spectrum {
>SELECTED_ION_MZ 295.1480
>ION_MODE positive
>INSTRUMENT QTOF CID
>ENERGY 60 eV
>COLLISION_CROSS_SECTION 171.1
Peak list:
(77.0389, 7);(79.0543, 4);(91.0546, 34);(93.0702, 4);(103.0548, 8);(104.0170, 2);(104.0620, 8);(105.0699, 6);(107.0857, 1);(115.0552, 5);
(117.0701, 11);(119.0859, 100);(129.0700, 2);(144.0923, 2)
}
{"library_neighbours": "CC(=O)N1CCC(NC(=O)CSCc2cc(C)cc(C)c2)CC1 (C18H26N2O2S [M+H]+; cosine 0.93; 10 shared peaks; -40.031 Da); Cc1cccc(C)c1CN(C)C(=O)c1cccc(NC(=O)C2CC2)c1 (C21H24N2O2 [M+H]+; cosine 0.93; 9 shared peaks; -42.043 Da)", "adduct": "[M+H]+", "neutral_mass": "294.1402", "formula": "C15H22N2O2S", "fragments": "119.0859 C9H11+; 117.0701 C9H9+; 104.0620 C8H8+; 103.0548 C8H7+; 91.0546 C7H7+", "groups": "amide, thioether, benzene ring", "smiles": "Cc1cc(C)cc(CC(C)NC(=O)CSCC(N)=O)c1"}
